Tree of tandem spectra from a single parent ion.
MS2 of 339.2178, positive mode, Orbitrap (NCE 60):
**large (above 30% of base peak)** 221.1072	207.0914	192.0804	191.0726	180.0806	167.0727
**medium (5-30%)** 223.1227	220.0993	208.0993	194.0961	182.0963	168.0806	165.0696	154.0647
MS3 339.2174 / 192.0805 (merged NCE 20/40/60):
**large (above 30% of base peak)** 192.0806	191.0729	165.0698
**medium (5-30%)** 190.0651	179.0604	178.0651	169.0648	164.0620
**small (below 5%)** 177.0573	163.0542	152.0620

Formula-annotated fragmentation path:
C20H27N4O+, minus C6H17N3O gives C14H10N+
adduct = [M+H]+
formula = C20H26N4O
smiles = CCN(CC)C(=O)NC1C=C2c3cccc4[nH]cc(c34)CC2N(C)C1
name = Lisuride
